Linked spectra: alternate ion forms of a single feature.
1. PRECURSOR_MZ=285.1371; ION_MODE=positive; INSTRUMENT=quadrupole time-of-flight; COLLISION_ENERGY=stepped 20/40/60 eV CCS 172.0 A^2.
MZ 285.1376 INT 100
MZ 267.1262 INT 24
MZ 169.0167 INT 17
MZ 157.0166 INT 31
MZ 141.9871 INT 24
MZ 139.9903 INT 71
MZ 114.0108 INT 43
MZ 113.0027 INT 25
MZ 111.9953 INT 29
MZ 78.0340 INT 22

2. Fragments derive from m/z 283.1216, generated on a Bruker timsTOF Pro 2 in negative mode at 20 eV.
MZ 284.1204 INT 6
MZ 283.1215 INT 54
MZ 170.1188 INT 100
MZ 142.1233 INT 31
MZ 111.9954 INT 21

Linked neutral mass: 284.1298 from 285.1371 as [M+H]+; 284.1289 from 283.1216 as [M-H]-
FORMULA	C14H21ClN2O2
FRAGMENTS	from the [M-H]- precursor, 170.1188 C9H16NO2-, 142.1233 C8H16NO-, 111.9954 C5H3ClN-
SMILES	CCC(CC)(CCO)CNC(=O)c1ccncc1Cl
NAME	3-chloro-N-(2,2-diethyl-4-hydroxybutyl)pyridine-4-carboxamide
